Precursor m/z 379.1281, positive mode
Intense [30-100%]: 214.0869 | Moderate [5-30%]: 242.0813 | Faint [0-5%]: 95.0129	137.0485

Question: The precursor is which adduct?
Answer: [M+H]+
Question: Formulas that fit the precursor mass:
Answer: C12H24ClFN2O8 (+0.8 ppm), C21H18N2O5 (-2.0 ppm), C22H22N2S2 (-4.3 ppm), C13H27FO7S2 (+6.9 ppm), C19H20ClF5 (+9.1 ppm); 141 CHNOPSFCl formulas within 10 ppm
Question: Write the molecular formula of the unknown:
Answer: C21H18N2O5
Question: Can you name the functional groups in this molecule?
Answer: amide, benzene ring, furan
Question: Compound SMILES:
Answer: O=C(NC(Cc1ccccc1)C(=O)Nc1ccc2c(c1)OCO2)c1ccco1
Question: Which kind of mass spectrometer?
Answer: Bruker timsTOF Pro 2
Question: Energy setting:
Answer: 20 eV
Question: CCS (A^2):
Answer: 270.8
